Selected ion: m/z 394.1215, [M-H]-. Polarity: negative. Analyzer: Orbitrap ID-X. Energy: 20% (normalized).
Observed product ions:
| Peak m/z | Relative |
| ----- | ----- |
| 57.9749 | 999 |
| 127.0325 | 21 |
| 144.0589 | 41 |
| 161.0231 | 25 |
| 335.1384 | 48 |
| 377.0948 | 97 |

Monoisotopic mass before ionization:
395.1304
What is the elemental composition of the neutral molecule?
C21H21N3O3S
Precursor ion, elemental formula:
C21H20N3O3S-
Write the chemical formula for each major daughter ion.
377.0948 C21H17N2O3S-; 335.1384 C20H19N2O3-; 144.0589 C5H10N3S-; 57.9749 CNS-
Annotated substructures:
benzene ring
Can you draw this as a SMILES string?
CCC(CC(c1ccccc1)c1c(O)c2ccccc2oc1=O)=NNC(N)=S
